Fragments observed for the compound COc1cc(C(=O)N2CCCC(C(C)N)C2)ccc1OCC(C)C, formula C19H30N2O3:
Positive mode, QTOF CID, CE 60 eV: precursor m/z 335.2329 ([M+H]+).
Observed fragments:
x = 65.039, rel = 6, annotation = C5H5+ / x = 67.054, rel = 5, annotation = C5H7+ / x = 77.039, rel = 18, annotation = C6H5+ / x = 80.026, rel = 5, annotation = C5H4O+ / x = 93.034, rel = 11, annotation = C6H5O+ / x = 95.049, rel = 5, annotation = C6H7O+ / x = 108.021, rel = 37 / x = 123.044, rel = 78, annotation = C7H7O2+ / x = 136.016, rel = 6 / x = 151.039, rel = 100, annotation = C8H7O3+
